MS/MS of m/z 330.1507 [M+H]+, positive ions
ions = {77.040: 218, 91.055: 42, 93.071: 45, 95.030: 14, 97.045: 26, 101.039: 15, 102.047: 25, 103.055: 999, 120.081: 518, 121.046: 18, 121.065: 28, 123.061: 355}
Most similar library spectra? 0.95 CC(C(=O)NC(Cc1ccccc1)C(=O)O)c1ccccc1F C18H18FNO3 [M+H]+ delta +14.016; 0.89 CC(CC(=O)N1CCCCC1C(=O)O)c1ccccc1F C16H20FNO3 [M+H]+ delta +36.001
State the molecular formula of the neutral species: C19H20FNO3
What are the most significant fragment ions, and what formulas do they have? 123.061 C8H8F+
How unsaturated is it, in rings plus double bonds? 10
Predicted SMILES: COC(=O)C(Cc1ccccc1)NC(=O)C(C)c1cccc(F)c1
MS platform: Bruker timsTOF Pro 2
CE: 60 eV
CCS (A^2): 171.0
